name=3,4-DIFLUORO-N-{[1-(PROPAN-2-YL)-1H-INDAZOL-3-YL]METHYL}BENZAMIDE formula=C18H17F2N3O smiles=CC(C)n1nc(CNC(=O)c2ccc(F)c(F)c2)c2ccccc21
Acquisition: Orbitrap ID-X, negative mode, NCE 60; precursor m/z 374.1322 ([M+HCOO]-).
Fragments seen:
>30%: 44.998 | 5-30%: 113.020 [C6H3F2-] / 144.056 [C8H6N3-] / 159.092 [C10H11N2-]
